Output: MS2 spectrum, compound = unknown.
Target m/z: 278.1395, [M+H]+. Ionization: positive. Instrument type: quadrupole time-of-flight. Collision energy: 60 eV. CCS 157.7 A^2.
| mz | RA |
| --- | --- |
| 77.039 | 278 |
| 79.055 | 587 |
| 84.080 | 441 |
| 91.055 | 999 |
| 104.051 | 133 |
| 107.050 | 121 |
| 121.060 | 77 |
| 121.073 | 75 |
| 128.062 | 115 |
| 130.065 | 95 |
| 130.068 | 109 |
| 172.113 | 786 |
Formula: C15H19NO4
Smiles: C1CCN(C(=O)C(OC)c2ccccc2)C(C(=O)O)C1
